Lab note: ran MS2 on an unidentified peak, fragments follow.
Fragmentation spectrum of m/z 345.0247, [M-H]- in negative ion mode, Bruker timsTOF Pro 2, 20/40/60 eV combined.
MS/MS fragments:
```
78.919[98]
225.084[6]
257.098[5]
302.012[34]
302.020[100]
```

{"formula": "C16H15BrN2O2", "groups": "amide, benzene ring, aryl bromide", "smiles": "Cc1ccccc1C(=O)NC(C(N)=O)c1cccc(Br)c1"}
